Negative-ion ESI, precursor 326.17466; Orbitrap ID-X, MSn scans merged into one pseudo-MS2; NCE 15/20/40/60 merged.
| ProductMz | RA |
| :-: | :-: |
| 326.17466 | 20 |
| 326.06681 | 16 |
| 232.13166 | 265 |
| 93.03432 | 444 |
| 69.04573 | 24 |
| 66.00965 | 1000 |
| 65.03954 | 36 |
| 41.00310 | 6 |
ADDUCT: [M-H]-
NEUTRAL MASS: 327.1808
FORMULA: C16H21N7O
FRAGMENTS: 232.13166 C10H14N7-; 93.03432 C6H5O-; 65.03954 C5H5-
SMILES: CCNc1nc(NCC)nc(N(C#N)CCOc2ccccc2)n1
NAME: 4,6-bis(ethylamino)-1,3,5-triazin-2-yl(2-phenoxyethyl)cyanamide
